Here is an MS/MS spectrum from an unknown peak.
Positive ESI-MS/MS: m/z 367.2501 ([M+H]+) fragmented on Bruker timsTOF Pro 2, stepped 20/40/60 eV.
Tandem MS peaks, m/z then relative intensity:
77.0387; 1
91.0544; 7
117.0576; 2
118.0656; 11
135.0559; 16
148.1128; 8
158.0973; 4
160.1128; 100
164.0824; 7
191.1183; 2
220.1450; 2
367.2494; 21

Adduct [M+H]+ -> M = 367.2501 - 1.0073 = 366.2428 Da
The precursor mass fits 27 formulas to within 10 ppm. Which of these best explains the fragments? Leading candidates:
C19H31FN4O2 -0.8 ppm, 100%
C20H35N2O2P -2.2 ppm, 95%
C22H30N4O +2.4 ppm, 100%
C21H35ClN2O -2.6 ppm, 93%
C19H34N4OS -6.9 ppm, 100%
Equal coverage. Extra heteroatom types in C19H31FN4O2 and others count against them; C22H30N4O stands (+2.4 ppm, RDBE 10).
Top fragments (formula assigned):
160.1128 C11H14N+, loss of C11H17N3O
148.1128 C10H14N+, loss of C12H17N3O
135.0559 C7H7N2O+, loss of C15H24N2
118.0656 C8H8N+, loss of C14H23N3O
91.0544 C7H7+, loss of C15H24N4O; benzyl/tropylium
These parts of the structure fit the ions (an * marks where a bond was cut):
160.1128 *Cc1ccccc1N1CCCC1
148.1128 *c1ccccc1N1CCCC1
135.0559 *C(=O)c1cc(C2CC2)nn1*
91.0544 *Cc1ccccc1*
The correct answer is 1-tert-butyl-3-cyclopropyl-N-{[2-(pyrrolidin-1-yl)phenyl]methyl}-1H-pyrazole-5-carboxamide, C22H30N4O, SMILES CC(C)(C)n1nc(C2CC2)cc1C(=O)NCc1ccccc1N1CCCC1.
